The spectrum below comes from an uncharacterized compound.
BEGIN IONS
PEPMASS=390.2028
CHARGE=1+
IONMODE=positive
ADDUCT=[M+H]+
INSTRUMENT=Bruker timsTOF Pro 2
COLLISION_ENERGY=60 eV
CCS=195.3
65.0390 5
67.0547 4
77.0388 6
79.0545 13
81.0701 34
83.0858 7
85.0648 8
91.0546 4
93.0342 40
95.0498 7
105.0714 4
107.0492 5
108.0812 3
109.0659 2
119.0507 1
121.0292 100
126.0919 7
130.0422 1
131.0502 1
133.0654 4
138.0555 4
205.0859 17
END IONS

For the [M+H]+ case the neutral comes to 390.2028 - 1.0073 = 389.1955 Da.
10 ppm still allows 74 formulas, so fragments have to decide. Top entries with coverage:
C13H27N9O3S -0.6 ppm, 98%
C20H27N3O5 +1.2 ppm, 98%
C18H29F2N3O2S +1.7 ppm, 99%
C13H24FN9O4 +5.1 ppm, 99%
C18H24FN7O2 -5.2 ppm, 99%
Equal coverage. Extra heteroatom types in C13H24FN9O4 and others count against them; C20H27N3O5 stands (+1.2 ppm, RDBE 9).
Interpretation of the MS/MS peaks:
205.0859 C12H13O3+, loss of C8H15N3O2
121.0292 C7H5O2+, loss of C13H23N3O3
93.0342 C6H5O+, loss of C14H23N3O4
81.0701 C6H9+, loss of C14H19N3O5
79.0545 C6H7+, loss of C14H21N3O5
The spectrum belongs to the C20H27N3O5 compound NC(=O)NC(=O)C1CCC(NC(=O)c2cccc(OCC3CCCO3)c2)CC1.
